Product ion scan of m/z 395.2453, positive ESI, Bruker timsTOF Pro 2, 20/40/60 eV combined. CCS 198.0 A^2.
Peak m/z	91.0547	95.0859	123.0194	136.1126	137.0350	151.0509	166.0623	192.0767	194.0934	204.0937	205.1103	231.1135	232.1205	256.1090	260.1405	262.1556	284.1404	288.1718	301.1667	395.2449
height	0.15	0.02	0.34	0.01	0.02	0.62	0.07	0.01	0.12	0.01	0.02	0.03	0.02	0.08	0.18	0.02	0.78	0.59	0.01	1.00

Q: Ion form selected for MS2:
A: [M+H]+
Q: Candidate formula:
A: C23H30N4O2
Q: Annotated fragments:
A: 288.1718 C16H22N3O2+, 284.1404 C16H18N3O2+, 151.0509 C7H7N2O2+
Q: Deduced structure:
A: O=C(c1cnn2c1OCCC2)N1CCN(Cc2ccccc2)C2(CCCCC2)C1
Q: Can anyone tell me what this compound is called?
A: 1-benzyl-4-{5H,6H,7H-pyrazolo[3,2-b][1,3]oxazine-3-carbonyl}-1,4-diazaspiro[5.5]undecane
